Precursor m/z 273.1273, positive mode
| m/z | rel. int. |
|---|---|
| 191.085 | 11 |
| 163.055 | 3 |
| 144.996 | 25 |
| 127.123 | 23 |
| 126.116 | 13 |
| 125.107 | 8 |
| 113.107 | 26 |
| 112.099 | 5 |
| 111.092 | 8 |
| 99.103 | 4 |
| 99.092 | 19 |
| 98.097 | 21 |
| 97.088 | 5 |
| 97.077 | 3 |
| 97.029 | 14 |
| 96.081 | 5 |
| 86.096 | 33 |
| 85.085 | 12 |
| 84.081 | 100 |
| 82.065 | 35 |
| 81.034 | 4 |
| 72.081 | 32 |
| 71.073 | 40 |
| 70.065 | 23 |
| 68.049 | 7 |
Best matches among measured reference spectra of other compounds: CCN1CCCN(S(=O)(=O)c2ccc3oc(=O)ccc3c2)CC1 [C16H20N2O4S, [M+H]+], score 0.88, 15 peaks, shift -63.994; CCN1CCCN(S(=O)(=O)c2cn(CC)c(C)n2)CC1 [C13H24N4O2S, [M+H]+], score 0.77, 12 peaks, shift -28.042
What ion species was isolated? [M+H]+
Monoisotopic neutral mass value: 272.1195
Based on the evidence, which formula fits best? C12H20N2O3S
Peak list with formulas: 84.081 C5H10N+, 82.065 C5H8N+, 71.073 C4H9N+
Anyone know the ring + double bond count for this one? 4
Anyone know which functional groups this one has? tertiary amine, sulfonamide, furan
Best-matching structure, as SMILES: CCN1CCCN(S(=O)(=O)c2ccc(C)o2)CC1
MS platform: Bruker timsTOF Pro 2
CE: 40 eV
Collision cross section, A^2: 158.2
